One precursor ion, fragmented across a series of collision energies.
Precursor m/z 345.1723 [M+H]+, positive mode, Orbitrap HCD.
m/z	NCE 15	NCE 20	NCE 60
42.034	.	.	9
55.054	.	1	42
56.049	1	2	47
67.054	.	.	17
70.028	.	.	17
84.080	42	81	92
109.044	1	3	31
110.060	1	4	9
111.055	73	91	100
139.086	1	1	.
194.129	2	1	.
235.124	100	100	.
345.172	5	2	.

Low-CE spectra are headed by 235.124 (C13H16FN2O+); high-CE spectra are headed by 111.055 (C5H7N2O+).
1. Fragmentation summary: 235.124 C13H16FN2O+; 111.055 C5H7N2O+; 109.044 C7H6F+; 84.080 C5H10N+; 70.028 C3H4NO+; 67.054 C5H7+; 56.049 C3H6N+; 55.054 C4H7+
2. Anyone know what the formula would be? C18H21FN4O2
3. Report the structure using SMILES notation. Cc1nccc(OC2CCN(C(=O)NCc3ccc(F)cc3)CC2)n1
